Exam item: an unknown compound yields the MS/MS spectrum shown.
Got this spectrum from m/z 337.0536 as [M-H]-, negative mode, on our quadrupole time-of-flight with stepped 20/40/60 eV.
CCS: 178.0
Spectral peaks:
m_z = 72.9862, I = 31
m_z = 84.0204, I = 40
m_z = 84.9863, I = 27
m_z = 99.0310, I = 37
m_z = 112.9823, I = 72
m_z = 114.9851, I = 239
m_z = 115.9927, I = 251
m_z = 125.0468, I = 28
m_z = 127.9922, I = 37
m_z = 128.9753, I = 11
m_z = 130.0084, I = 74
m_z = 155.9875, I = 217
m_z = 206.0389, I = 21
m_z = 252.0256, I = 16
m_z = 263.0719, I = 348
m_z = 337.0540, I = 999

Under [M-H]-, neutral M equals 337.0536 + 1.0073 = 338.0609 Da.
Taking C14H15ClN4O2S from the 117 candidates at 10 ppm (+1.3 ppm error, RDBE 9).
Peak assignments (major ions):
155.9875 C4H2N3O2S-, loss of C10H12ClN
130.0084 C3H4N3OS-, loss of C11H10ClNO
115.9927 C2H2N3OS-, loss of C12H12ClNO
112.9823 C3HN2OS-, loss of C11H13ClN2O
84.0204 C2H2N3O-, loss of C12H12ClNOS
Substructures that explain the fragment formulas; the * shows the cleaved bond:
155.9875 *C(=O)CSc1n[nH]c(=O)[nH]1
130.0084 *CSc1n[nH]c(=O)[nH]1
115.9927 *Sc1n[nH]c(=O)[nH]1
84.0204 *c1n[nH]c(=O)[nH]1
So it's O=C(CSc1n[nH]c(=O)[nH]1)NC1CC(c2cccc(Cl)c2)C1, which fits C14H15ClN4O2S.
